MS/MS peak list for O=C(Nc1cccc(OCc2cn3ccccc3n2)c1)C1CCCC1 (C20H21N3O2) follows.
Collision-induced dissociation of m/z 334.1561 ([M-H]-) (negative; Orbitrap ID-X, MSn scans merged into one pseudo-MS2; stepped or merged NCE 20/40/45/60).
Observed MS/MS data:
+++ (>30%): [134.0248 [C7H4NO2-]; 41.9984 [CNO-]]
++ (5-30%): [334.1562 [C20H20N3O2-]; 238.0988 [C14H12N3O-]; 203.0948 [C12H13NO2-]]
+ (<5%): [91.0190 [C6H3O-]; 202.0873 [C12H12NO2-]]
